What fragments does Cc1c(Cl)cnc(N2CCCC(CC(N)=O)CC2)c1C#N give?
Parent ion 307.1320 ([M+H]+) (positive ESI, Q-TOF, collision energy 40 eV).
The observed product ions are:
pic 77.0392 / 5
pic 79.0547 / 9
pic 81.0702 / 4
pic 95.0860 / 7
pic 105.0707 / 4
pic 123.0813 / 6
pic 168.0334 / 30
pic 180.0333 / 56
pic 194.0491 / 10
pic 206.0488 / 8
pic 211.1105 / 5
pic 218.0485 / 13
pic 229.0535 / 5
pic 230.0542 / 5
pic 231.0574 / 18
pic 246.0801 / 100
CCS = 168.0
